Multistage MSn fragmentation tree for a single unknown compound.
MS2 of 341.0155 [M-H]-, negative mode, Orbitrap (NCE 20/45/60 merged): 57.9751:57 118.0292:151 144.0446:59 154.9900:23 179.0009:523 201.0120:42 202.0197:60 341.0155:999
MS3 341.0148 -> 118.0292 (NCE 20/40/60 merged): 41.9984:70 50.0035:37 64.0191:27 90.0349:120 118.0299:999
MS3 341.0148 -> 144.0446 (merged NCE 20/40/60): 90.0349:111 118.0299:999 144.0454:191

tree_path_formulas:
C17H10ClN2O2S- -(C10H6ClNOS)-> C7H4NO-
Q: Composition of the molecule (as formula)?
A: C17H11ClN2O2S
Q: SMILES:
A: O=C(Nc1nc2c(s1)COc1ccccc1-2)c1ccccc1Cl
